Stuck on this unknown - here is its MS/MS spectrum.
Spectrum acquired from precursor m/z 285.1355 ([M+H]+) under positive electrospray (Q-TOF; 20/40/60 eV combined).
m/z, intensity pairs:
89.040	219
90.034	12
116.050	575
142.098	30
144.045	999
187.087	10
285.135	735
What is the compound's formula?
C15H16N4O2
What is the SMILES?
N#CCc1ccccc1C(=O)N1CCN2C(=O)NCC2C1
